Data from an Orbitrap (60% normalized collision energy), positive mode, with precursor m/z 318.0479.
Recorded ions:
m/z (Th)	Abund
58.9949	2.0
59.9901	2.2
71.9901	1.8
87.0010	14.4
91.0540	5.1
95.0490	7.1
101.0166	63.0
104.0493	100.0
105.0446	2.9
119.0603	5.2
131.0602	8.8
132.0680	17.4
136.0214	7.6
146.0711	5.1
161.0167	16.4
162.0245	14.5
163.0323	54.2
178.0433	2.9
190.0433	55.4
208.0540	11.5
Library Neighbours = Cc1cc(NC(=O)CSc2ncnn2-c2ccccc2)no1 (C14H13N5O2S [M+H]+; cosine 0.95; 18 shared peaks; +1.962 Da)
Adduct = [M+H]+
Neutral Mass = 317.0405
Formula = C13H11N5OS2
Precursor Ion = C13H12N5OS2+
Fragments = 190.0433 C9H8N3S+; 161.0167 C8H5N2S+; 146.0711 C8H8N3+; 101.0166 C3H5N2S+
Smiles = O=C(CSc1ncn(-c2ccccc2)n1)Nc1nccs1
